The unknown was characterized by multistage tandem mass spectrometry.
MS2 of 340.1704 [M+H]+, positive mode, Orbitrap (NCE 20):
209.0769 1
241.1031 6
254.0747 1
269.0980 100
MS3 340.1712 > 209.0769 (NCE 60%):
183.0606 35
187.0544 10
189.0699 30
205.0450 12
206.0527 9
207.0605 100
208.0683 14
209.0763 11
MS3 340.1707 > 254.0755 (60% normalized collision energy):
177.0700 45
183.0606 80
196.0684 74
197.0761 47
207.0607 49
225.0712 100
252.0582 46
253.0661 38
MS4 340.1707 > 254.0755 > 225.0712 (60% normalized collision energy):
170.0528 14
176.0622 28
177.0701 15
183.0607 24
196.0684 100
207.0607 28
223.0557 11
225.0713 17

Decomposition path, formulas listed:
C21H23FNO2+ -(C6H13NO2)-> C15H10F+
C21H23FNO2+ -(C5H12N)-> C16H11FO2+ -(CHO)-> C15H10FO+
{"formula": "C21H22FNO2", "smiles": "COc1ccc2c(c1)C(c1ccc(F)cc1)=C(CN1CCCC1)CO2"}
